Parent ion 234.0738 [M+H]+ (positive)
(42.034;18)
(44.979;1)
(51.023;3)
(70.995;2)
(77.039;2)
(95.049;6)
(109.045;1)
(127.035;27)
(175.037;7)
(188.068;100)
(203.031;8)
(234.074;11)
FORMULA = C10H10F3NO2
FRAGMENTS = 203.031 C9H6F3O2+; 188.068 C9H9F3N+; 175.037 C8H6F3O+; 127.035 C7H5F2+; 42.034 C2H4N+
GROUPS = carboxylic acid; secondary amine; benzene ring; trifluoromethyl
SMILES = CNC(C(=O)O)c1ccc(C(F)(F)F)cc1
INSTRUMENT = Orbitrap ID-X, MSn scans merged into one pseudo-MS2
COLLISION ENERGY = merged NCE 20/30/40/60
